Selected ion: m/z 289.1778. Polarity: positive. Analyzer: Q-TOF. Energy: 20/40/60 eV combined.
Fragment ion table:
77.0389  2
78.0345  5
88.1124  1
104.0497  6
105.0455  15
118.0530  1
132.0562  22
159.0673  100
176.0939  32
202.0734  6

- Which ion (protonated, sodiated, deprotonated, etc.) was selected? [M+H]+
- Give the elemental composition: C14H20N6O
- Proposed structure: CC(C)C(C)NC(=O)NCc1cccnc1-n1cncn1
